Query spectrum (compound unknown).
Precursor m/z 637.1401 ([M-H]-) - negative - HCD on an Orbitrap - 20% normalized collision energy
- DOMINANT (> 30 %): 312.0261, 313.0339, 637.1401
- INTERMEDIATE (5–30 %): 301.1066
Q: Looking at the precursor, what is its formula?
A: C28H29O17-
Q: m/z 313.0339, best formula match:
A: C16H9O7-
Q: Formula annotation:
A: C28H30O17
Q: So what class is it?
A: Flavonoid glycosides
Q: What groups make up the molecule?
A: phenol, alcohol, glycoside, benzene ring
Q: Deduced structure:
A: O=c1c(OC2OC(CO)C(O)C(O)C2OC2OC(CO)C(O)C(O)C2O)c(-c2ccc(O)cc2)oc2cc3c(c(O)c12)OCO3
